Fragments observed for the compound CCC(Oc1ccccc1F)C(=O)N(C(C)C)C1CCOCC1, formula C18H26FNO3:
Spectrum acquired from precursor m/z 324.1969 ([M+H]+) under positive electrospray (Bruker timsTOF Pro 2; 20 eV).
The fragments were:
324.198 100% [C18H27FNO3+]
240.140 90% [C13H19FNO2+]
282.151 21% [C15H21FNO3+]
142.124 19% [C8H16NO+]
153.072 19% [C9H10FO+]
128.108 13% [C7H14NO+]
198.093 6% [C10H13FNO2+]
85.066 5% [C5H9O+]
